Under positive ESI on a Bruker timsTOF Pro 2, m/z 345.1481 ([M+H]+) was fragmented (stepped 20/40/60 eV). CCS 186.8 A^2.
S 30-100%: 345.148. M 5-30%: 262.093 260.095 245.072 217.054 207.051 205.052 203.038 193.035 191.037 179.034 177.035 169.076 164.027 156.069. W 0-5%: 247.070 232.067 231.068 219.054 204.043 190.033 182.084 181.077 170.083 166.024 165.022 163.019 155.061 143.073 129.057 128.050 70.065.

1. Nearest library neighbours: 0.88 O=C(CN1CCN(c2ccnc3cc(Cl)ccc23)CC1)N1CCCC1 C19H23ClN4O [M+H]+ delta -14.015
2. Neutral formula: C18H21ClN4O
3. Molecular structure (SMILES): C(C(=O)NC1CC1)N1CCN(c2ccnc3cc(Cl)ccc23)CC1
